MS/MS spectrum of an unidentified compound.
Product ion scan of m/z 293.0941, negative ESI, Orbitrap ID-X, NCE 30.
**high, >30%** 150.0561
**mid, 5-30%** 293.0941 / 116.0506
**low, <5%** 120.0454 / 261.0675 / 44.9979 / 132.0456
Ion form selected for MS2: [M-H]-
State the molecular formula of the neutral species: C17H14N2O3
Molecule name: Cephalandole B
Enter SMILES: COC(=O)c1ccccc1NC(=O)c1c[nH]c2ccccc12
